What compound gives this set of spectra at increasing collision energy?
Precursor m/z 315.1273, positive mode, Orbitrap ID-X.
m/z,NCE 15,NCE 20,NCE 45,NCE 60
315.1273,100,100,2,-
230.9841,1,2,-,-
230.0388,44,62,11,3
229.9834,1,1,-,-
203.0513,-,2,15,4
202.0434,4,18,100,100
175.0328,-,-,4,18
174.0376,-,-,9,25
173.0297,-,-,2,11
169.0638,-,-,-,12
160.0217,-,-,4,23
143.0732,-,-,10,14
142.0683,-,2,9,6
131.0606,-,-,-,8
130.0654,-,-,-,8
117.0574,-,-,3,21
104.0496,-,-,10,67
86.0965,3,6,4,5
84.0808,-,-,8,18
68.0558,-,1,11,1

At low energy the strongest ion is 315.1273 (C16H19N4OS+), but at high energy 202.0434 (C10H8N3S+) outgrows it.
adduct	[M+H]+
fragments	230.0388 C11H8N3OS+; 202.0434 C10H8N3S+; 84.0808 C5H10N+
formula	C16H18N4OS
smiles	O=C(CSc1ccc(-c2ccncc2)nn1)N1CCCCC1
